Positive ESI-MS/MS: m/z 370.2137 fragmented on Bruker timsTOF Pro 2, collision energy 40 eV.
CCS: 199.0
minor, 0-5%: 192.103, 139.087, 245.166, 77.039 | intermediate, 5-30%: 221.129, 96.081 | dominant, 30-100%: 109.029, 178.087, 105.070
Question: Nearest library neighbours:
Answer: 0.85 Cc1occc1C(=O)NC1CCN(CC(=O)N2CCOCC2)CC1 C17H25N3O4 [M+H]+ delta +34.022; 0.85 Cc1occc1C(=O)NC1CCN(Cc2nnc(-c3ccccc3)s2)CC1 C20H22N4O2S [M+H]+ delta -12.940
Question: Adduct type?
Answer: [M+H]+
Question: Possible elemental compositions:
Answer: C15H33Cl2N5O (+0.6 ppm), C12H29FN7O3P (+2.9 ppm), C21H27N3O3 (+3.2 ppm), C16H36ClN3S2 (+6.8 ppm); 44 CHNOPSFCl formulas within 10 ppm
Question: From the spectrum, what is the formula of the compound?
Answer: C21H27N3O3
Question: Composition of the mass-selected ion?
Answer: C21H28N3O3+
Question: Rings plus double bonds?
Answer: 10
Question: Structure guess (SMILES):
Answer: C(NC(=O)CN1CCC(NC(=O)c2ccoc2C)CC1)c1ccccc1C
